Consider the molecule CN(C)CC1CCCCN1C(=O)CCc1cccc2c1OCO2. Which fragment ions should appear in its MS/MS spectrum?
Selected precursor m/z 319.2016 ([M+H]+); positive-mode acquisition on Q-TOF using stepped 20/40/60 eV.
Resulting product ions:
77.040 <3> C6H5+
98.098 <6> C6H12N+
135.045 <25> C8H7O2+
274.145 <100> C16H20NO3+
319.202 <9> C18H27N2O3+
CCS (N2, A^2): 170.9
